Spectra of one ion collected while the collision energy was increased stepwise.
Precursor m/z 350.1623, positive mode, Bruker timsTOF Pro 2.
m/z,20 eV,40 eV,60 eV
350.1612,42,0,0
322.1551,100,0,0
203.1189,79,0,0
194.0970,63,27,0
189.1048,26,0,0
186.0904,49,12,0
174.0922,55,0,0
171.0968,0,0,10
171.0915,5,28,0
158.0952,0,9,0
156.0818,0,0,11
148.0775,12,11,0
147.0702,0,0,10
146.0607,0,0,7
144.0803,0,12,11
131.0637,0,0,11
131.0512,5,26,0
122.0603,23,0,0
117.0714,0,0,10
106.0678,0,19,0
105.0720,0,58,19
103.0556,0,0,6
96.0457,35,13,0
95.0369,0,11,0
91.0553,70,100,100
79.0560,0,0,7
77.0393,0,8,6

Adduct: [M+H]+
Fragments: 203.1189 C12H15N2O+; 189.1048 C11H13N2O+; 186.0904 C12H12NO+; 174.0922 C11H12NO+; 171.0915 C11H11N2+; 156.0818 C11H10N+; 148.0775 C9H10NO+; 144.0803 C10H10N+
Formula: C19H19N5O2
Name: 2-(1H-1,2,3-benzotriazol-1-yl)-N-(1-benzyl-5-oxopyrrolidin-3-yl)acetamide
Smiles: O=C(Cn1nnc2ccccc21)NC1CC(=O)N(Cc2ccccc2)C1
